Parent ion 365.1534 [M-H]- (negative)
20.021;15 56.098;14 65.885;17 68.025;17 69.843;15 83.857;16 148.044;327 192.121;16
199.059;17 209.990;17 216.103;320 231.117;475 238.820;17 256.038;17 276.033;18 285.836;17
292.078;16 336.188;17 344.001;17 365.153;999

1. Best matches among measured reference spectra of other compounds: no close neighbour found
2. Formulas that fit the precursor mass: C18H26N2O4S (-1.8 ppm), C24H21F3 (+3.1 ppm), C21H28ClFS (+6.1 ppm); 78 CHNOPSFCl formulas within 10 ppm
3. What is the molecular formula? C18H26N2O4S
4. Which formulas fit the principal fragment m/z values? 231.117 C10H19N2O2S-; 216.103 C13H14NO2-; 148.044 C5H10NO2S-
5. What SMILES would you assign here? O=C(Cc1cccc(O)c1)N1CCCC(S(=O)(=O)NC2CCCC2)C1
6. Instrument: Bruker timsTOF Pro 2
7. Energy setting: stepped 20/40/60 eV
8. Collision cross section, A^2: 190.7
